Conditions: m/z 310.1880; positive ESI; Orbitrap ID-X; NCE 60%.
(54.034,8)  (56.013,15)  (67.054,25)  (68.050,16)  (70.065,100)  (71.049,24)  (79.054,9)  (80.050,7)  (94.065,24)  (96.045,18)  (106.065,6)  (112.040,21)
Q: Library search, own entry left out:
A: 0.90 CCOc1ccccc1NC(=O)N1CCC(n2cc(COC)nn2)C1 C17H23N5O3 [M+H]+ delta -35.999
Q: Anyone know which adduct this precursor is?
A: [M+H]+
Q: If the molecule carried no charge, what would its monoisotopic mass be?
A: 309.1801
Q: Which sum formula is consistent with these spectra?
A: C14H23N5O3
Q: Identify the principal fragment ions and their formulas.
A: 112.040 C5H6NO2+, 94.065 C6H8N+, 71.049 C4H7O+, 70.065 C4H8N+, 67.054 C5H7+
Q: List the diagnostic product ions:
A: 70.065 = pyrrolinium (proline/pyrrolidine immonium)
Q: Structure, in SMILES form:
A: COCc1cn(C2CCN(C(=O)NC3CCOCC3)C2)nn1
